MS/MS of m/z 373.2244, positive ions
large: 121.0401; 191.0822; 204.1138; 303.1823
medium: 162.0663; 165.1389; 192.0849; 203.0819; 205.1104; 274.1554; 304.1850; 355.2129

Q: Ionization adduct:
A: [M+H]+
Q: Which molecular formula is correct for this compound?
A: C20H28N4O3
Q: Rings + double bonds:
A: 9
Q: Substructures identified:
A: amide, lactam, pyridine, piperidine
Q: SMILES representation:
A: N1(C(=O)c2ccnc(NC(=O)C(C)C)c2)CCC(N2CCCCC2=O)CC1
Q: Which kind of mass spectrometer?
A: Bruker timsTOF Pro 2
Q: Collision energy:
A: 40 eV
Q: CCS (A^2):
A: 190.1
